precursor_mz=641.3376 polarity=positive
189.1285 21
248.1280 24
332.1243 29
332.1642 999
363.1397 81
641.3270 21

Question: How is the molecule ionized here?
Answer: [2M+Na]+
Question: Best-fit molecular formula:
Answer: C17H24FNO3
Question: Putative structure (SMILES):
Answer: c1(OCC(=O)N2CC(F)CC2CO)cc(C)ccc1C(C)C
Question: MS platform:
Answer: Bruker timsTOF Pro 2
Question: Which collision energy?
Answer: 40 eV
Question: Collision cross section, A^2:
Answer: 245.3
